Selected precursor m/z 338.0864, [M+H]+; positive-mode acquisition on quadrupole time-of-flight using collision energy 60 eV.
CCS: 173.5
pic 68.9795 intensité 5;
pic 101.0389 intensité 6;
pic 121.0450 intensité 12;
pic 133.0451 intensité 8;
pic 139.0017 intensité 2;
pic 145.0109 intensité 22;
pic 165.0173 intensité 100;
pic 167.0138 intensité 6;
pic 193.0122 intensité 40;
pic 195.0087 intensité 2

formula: C16H16FNO4S
precursor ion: C16H17FNO4S+
smiles: Cc1c(C(=O)N2CCOC(CC(=O)O)C2)sc2ccc(F)cc12
